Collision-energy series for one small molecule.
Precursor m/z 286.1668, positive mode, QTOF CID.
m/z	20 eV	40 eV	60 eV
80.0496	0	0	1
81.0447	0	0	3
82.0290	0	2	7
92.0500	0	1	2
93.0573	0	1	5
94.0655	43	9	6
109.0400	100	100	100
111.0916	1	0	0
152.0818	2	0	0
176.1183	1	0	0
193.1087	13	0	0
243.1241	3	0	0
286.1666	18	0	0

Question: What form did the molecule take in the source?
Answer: [M+H]+
Question: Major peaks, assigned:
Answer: 193.1087 C9H13N4O+, 109.0400 C5H5N2O+, 94.0655 C6H8N+
Question: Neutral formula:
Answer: C15H19N5O
Question: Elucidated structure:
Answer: Cn1cc(C(=O)N2CCN(Cc3cccnc3)CC2)cn1
